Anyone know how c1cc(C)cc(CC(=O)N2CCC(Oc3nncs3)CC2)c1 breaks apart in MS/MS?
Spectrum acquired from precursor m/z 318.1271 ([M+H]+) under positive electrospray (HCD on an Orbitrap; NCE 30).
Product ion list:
strong (>30%): 186.0692
medium (5-30%): 84.0804 105.0694 318.1271
